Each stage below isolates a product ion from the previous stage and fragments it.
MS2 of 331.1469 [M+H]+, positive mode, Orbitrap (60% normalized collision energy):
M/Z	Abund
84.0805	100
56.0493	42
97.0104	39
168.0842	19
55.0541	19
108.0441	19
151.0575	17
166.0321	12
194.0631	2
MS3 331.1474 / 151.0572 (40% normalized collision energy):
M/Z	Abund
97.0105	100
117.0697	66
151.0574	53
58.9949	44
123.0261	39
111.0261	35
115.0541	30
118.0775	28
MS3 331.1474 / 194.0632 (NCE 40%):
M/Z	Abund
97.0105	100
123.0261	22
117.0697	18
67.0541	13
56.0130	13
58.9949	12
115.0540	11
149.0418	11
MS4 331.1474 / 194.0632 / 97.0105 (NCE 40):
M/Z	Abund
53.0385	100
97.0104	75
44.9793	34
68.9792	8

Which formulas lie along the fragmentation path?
C18H23N2O2S+, minus C9H12N2O2 gives C9H11S+
C18H23N2O2S+, minus C8H11NO gives C10H12NOS+, minus C5H7NO gives C5H5S+
formula: C18H22N2O2S
smiles: CCOc1ccc(NC(=O)N2CCC(c3cccs3)CC2)cc1
name: N-(4-ethoxyphenyl)-4-(thiophen-2-yl)piperidine-1-carboxamide
